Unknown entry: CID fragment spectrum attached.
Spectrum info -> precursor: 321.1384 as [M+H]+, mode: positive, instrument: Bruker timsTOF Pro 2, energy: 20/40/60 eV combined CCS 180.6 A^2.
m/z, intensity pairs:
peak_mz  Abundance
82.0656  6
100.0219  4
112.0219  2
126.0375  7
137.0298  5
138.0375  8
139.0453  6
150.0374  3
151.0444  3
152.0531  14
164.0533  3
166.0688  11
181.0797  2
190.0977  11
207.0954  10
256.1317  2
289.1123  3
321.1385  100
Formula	C15H20N4O2S
Smiles	COCc1nc(O)cc(N2CCC(c3ncc(C)s3)CC2)n1
